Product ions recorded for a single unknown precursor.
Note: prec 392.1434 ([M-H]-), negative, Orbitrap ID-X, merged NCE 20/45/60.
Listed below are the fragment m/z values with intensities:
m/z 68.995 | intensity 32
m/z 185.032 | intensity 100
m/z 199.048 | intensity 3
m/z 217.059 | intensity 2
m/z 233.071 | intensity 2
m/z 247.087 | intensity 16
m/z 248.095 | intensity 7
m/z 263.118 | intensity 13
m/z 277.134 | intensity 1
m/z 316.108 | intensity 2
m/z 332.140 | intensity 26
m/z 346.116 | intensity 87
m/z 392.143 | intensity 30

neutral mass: 393.1511
precursor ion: C22H22N3O2S-
fragments: 332.140 C20H18N3O2-, 263.118 C17H15N2O-, 248.095 C16H12N2O-, 247.087 C16H11N2O-
formula: C22H23N3O2S
rdbe: 13
groups: amide, methoxy, aniline nitrogen, thioether, benzene ring, pyridine
name: N-(3-METHOXYPHENYL)-6-METHYL-2-(THIOMORPHOLINE-4-CARBONYL)QUINOLIN-4-AMINE
smiles: Cc1ccc2nc(C(=O)N3CCSCC3)cc(Nc3cccc(OC)c3)c2c1
